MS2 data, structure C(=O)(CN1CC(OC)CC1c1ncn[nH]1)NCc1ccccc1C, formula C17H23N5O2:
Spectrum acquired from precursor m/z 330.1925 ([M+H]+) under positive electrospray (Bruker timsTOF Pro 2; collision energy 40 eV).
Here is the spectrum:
peak 80.050 / 2 <C5H6N+>;
peak 86.060 / 32 <C4H8NO+>;
peak 96.056 / 6 <C4H6N3+>;
peak 105.070 / 36 <C8H9+>;
peak 112.076 / 3 <C6H10NO+>;
peak 120.056 / 11 <C6H6N3+>;
peak 122.071 / 4 <C6H8N3+>;
peak 149.082 / 16 <C7H9N4+>;
peak 181.109 / 100 <C8H13N4O+>;
peak 261.160 / 4 <C15H21N2O2+>
